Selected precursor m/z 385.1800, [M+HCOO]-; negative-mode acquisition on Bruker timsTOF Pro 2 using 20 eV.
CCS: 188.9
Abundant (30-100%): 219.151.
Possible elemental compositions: C17H28N2O3S (-0.8 ppm), C22H25FO2 (-6.1 ppm), C14H30Cl2N4O (+6.3 ppm); 41 CHNOPSFCl formulas within 10 ppm. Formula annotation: C17H28N2O3S. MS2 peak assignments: 219.151 C13H19N2O-. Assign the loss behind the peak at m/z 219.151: C5H10O4S. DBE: 5. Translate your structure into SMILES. CCN(C(=O)NC(c1ccccc1)C(C)C)C(C)CS(C)(=O)=O.
